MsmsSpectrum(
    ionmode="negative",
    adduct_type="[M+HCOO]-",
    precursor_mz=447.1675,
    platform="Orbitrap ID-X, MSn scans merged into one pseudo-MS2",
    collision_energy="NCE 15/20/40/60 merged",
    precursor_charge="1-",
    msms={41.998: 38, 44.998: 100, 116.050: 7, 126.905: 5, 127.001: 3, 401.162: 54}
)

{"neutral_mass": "402.1692", "formula": "C23H22N4O3", "fragments": "401.162 C23H21N4O3-, 41.998 CNO-", "groups": "amide; benzene ring; morpholine; pyrazole", "smiles": "NC(=O)c1cc(C(=O)N2CCOC3(CCc4ccccc43)C2)nn1-c1ccccc1"}
